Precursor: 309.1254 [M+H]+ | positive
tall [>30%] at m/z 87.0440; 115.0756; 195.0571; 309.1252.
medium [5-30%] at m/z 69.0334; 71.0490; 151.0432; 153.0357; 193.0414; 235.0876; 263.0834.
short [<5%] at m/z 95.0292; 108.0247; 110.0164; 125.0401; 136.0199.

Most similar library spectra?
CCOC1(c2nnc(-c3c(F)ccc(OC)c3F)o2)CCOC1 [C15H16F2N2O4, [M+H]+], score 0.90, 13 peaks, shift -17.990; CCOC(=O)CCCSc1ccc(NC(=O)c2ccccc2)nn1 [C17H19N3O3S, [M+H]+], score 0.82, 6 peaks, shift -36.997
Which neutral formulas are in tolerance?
C10H21ClN6OS (-1.6 ppm), C15H17FN2O4 (+2.9 ppm), C12H22Cl2N4O (+3.4 ppm), C13H22F2N2S2 (-3.6 ppm), C13H25O4PS (-9.7 ppm); 44 CHNOPSFCl formulas within 10 ppm
State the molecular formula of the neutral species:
C15H17FN2O4
Name:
2-(3-ethoxyoxolan-3-yl)-5-(2-fluoro-3-methoxyphenyl)-1,3,4-oxadiazole
Assigned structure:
CCOC1(c2nnc(-c3cccc(OC)c3F)o2)CCOC1
Instrument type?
Bruker timsTOF Pro 2
CE:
stepped 20/40/60 eV
CCS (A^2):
169.7
